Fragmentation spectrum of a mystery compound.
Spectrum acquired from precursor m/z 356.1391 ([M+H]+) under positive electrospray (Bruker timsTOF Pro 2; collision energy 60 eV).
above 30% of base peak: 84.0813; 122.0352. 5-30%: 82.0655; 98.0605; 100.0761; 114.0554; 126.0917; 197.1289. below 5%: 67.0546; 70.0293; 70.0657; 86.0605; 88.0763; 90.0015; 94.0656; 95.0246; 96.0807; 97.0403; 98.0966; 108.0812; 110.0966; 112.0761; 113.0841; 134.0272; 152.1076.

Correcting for [M+H]+, the parent compound comes out at 356.1391 - 1.0073 = 355.1318 Da.
Formula: C14H21N5O4S, +1.1 ppm, RDBE 7 (one of 72 candidates at 10 ppm).
With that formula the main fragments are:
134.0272 C4H8NO2S+, loss of C10H14N4O2
122.0352 C5H4N3O+, loss of C9H18N2O3S
100.0761 C5H10NO+, loss of C9H12N4O3S
98.0605 C5H8NO+, loss of C9H14N4O3S
88.0763 C4H10NO+, loss of C10H12N4O3S
84.0813 C5H10N+, loss of C9H12N4O4S; tetrahydropyridinium (piperidine type)
82.0655 C5H8N+, loss of C9H14N4O4S
70.0293 C3H4NO+, loss of C11H18N4O3S
Correct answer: O=C(Nc1ccnnc1)N1CCCC(S(=O)(=O)N2CCOCC2)C1 with formula C14H21N5O4S
